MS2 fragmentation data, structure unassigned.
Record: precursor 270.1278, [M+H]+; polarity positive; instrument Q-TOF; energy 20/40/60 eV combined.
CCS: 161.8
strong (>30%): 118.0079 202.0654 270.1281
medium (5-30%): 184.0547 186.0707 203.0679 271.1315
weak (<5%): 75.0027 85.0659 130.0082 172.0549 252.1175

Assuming [M+H]+, what neutral mass results? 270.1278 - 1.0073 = 269.1205 Da.
Tolerance 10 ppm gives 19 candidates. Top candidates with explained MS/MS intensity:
C10H13F2N7 +1.8 ppm, 88%
C7H14F3N7O -2.5 ppm, 71%
C12H19N3O2S +2.7 ppm, 92%
C10H24NO3PS -3.4 ppm, 91%
C11H24ClNO2S -4.1 ppm, 91%
Equal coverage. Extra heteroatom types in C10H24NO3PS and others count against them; C12H19N3O2S stands (+2.7 ppm, RDBE 5).
Consistent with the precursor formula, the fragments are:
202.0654 C7H12N3O2S+, loss of C5H8
186.0707 C7H12N3OS+, loss of C5H8O
184.0547 C7H10N3OS+, loss of C5H10O
118.0079 C2H4N3OS+, loss of C10H16O
85.0659 C5H9O+, loss of C7H11N3OS
Bond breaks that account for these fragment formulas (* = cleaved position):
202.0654 *Sc1n[nH]c(=O)n1CC1CCCO1
186.0707 *n1c(SC2CCCC2)n[nH]c1=O
184.0547 *n1c(SC2CCCC2)n[nH]c1=O
118.0079 *Sc1n[nH]c(=O)n1*
Correct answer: O=c1[nH]nc(SC2CCCC2)n1CC1CCCO1 with formula C12H19N3O2S
